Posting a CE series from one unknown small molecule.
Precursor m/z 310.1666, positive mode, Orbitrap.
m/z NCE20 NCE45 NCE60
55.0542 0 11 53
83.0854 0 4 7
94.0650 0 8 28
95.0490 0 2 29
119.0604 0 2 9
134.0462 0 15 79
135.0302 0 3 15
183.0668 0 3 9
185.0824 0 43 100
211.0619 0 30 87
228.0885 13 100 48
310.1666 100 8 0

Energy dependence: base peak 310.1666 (C17H20N5O+) at low CE -> 185.0824 (C10H9N4+) at high CE.
ADDUCT	[M+H]+
FRAGMENTS	228.0885 C11H10N5O+; 211.0619 C11H7N4O+; 185.0824 C10H9N4+; 135.0302 C5H3N4O+; 134.0462 C5H4N5+; 95.0490 C6H7O+; 55.0542 C4H7+
FORMULA	C17H19N5O
SMILES	c1ccc(Oc2nc(NC3CCCCC3)c3[nH]cnc3n2)cc1
